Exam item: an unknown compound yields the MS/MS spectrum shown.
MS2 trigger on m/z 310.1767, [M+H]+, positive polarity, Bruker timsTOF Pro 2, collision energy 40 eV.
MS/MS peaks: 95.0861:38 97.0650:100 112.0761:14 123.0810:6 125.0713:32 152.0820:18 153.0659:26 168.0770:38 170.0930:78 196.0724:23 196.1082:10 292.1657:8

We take [M+H]+, so the intact neutral weighs 310.1767 - 1.0073 = 309.1694 Da.
Of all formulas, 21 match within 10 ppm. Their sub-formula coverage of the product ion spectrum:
C15H23N3O4 +1.8 ppm, 100%
C13H25F2N3OS +2.5 ppm, 89%
C13H20FN7O -6.2 ppm, 92%
C15H23F4NO -7.0 ppm, 77%
C13H22F3N3O2 +9.7 ppm, 76%
Going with C15H23N3O4 here - most fragments fit it, +1.8 ppm off, RDBE 6.
What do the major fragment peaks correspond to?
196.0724 C8H10N3O3+, loss of C7H14O
170.0930 C7H12N3O2+, loss of C8H12O2
168.0770 C7H10N3O2+, loss of C8H14O2
153.0659 C7H9N2O2+, loss of C8H15NO2
125.0713 C6H9N2O+, loss of C9H15NO3
97.0650 C6H9O+, loss of C9H15N3O3
95.0861 C7H11+, loss of C8H13N3O4
Our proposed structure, CC1OC(C)C(C(=O)N2CCC(c3n[nH]c(=O)o3)CC2)C1C, matches the formula C15H23N3O4.
